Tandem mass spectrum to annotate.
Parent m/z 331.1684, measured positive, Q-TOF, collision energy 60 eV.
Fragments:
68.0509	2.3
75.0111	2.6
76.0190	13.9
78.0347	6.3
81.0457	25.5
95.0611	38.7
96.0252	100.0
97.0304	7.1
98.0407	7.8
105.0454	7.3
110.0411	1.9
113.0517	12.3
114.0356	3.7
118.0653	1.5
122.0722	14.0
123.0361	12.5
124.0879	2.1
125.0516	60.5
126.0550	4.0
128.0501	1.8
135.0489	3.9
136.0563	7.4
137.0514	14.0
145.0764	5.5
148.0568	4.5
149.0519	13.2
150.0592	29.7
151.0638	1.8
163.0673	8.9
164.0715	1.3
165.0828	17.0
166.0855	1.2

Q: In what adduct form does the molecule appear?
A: [M+H]+
Q: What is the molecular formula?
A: C16H19FN6O
Q: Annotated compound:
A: N-[1-(3-fluoropyridin-2-yl)pyrrolidin-3-yl]-6-methyl-2-(methylamino)pyrimidine-4-carboxamide
Q: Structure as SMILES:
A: CNc1nc(C)cc(C(=O)NC2CCN(c3ncccc3F)C2)n1
